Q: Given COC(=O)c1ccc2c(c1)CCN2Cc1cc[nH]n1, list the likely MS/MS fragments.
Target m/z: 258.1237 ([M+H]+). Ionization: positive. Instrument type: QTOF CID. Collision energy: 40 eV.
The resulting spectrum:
        Mass       Height
-------------------------
     81.0457           57
    118.0656           22
    119.0736           10
    144.0452           19
    146.0609          100
    163.0633            7
    177.0789           26
    178.0873           21
